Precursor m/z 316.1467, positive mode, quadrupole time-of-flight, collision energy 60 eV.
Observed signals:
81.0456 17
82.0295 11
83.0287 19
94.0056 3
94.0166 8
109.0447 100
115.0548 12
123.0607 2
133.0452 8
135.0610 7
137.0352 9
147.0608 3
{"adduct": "[M+H]+", "fragments": "137.0352 C6H5N2O2+; 133.0452 C9H6F+; 115.0548 C9H7+; 109.0447 C7H6F+; 94.0166 C4H2N2O+", "formula": "C17H18FN3O2", "rdbe": "10", "groups": "amide; methoxy; benzene ring; pyrrolidine; aryl fluoride", "smiles": "c1(F)ccc(CC2CCCN2C(=O)c2ccc(OC)nn2)cc1"}
